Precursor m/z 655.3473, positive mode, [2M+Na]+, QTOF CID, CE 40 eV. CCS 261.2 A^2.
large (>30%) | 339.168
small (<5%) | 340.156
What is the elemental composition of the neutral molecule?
C18H24N2O3
Assign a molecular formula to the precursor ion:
C36H48N4NaO6+
What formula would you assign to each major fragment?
339.168 C18H24N2NaO3+
